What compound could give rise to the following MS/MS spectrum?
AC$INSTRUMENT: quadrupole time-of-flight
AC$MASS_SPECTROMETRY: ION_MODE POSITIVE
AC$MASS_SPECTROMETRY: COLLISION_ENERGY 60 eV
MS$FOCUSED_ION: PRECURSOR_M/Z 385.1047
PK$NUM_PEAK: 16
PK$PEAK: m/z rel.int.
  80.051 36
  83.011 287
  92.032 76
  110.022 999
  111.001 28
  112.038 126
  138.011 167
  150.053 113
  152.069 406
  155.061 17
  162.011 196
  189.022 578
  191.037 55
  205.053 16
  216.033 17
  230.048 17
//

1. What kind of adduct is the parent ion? [M+H]+
2. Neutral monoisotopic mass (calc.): 384.0965
3. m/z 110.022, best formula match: C3H3F3N+
4. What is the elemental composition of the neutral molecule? C17H16ClF3N4O
5. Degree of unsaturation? 10
6. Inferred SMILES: O=C(NC1CCN(CC(F)(F)F)C1)c1ccnc(-c2ccc(Cl)cc2)n1
7. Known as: 2-(4-chlorophenyl)-N-[1-(2,2,2-trifluoroethyl)pyrrolidin-3-yl]pyrimidine-4-carboxamide
